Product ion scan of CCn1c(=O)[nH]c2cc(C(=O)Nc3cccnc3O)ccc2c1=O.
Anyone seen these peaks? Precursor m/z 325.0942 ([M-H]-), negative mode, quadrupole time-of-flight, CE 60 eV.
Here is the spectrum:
[135.0201,100] [C6H3N2O2-]; [115.0306,77] [C7H3N2-]; [189.0675,18] [C10H9N2O2-]; [143.0246,17] [C8H3N2O-]; [188.0596,10] [C10H8N2O2-]; [211.0543,3]; [188.0550,3]; [187.0520,2] [C10H7N2O2-]; [117.0218,2]; [214.0610,2] [C11H8N3O2-]; [161.0368,2] [C8H5N2O2-]
